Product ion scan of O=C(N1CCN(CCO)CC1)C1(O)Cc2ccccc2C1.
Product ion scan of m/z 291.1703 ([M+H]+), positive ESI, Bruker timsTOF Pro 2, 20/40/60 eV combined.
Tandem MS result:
70.0655: 0.076 <C4H8N+>
77.0389: 0.080 <C6H5+>
79.0546: 0.091 <C6H7+>
84.0686: 0.060 <C4H8N2+>
84.0811: 0.037 <C5H10N+>
88.0761: 0.164 <C4H10NO+>
91.0550: 0.045 <C7H7+>
103.0552: 0.068 <C8H7+>
105.0707: 0.203 <C8H9+>
112.0644: 0.038 <C5H8N2O+>
113.0716: 0.046 <C5H9N2O+>
113.1081: 0.037 <C6H13N2+>
115.0551: 0.120 <C9H7+>
128.0952: 0.042 <C6H12N2O+>
129.1030: 0.111 <C6H13N2O+>
131.1187: 1.000 <C6H15N2O+>
133.0658: 0.396 <C9H9O+>
143.0500: 0.061 <C10H7O+>
157.0980: 0.452 <C7H13N2O2+>
291.1705: 0.909 <C16H23N2O3+>
CCS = 174.4
